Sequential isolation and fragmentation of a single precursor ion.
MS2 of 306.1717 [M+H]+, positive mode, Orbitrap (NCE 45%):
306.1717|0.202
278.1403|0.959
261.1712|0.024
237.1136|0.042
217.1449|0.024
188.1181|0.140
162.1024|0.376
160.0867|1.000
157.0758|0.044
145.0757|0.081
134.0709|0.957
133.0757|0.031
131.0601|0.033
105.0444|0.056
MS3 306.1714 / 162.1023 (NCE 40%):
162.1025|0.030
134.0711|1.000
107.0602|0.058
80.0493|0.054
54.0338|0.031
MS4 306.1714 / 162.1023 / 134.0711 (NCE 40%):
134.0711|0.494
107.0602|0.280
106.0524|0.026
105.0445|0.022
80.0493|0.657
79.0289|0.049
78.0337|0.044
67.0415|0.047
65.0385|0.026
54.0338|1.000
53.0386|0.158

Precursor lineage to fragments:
C18H20N5+, minus C9H8N2 gives C9H12N3+, minus C2H4 gives C7H8N3+
{"formula": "C18H19N5", "smiles": "c1ccc2c(c1)ncn2C1CN(c2cc(C3CCC3)ncn2)C1"}
